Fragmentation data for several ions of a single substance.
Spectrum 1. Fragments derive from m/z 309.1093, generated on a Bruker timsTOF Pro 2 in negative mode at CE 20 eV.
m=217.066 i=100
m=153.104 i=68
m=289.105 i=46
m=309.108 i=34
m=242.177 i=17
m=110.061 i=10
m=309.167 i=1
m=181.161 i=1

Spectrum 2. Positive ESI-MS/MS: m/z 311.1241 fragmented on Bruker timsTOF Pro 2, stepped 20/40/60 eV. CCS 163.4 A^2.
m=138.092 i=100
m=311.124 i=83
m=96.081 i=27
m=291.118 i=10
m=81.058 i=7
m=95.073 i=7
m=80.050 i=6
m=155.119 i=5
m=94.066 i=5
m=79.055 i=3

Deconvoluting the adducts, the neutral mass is 310.1166 from 309.1093 as [M-H]-, 310.1168 from 311.1241 as [M+H]+.
FORMULA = C12H20F2N2O3S
FRAGMENTS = from the [M+H]+ precursor, 291.118 C12H20FN2O3S+, 155.119 C8H15N2O+, 96.081 C6H10N+, 95.073 C6H9N+, 81.058 C5H7N+
SMILES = Cc1noc(C)c1CC(C)NS(=O)(=O)CCC(C)(F)F
